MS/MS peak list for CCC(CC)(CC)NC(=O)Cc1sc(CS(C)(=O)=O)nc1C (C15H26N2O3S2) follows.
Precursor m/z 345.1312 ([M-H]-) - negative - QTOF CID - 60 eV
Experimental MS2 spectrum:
strong, over 30%:
124.0222 [C6H6NS-]	102.9736	117.9962	78.9859 [CH3O2S-]
medium, 5 to 30%:
140.0178 [C6H6NOS-]	112.0222 [C5H6NS-]	127.0094	170.0256
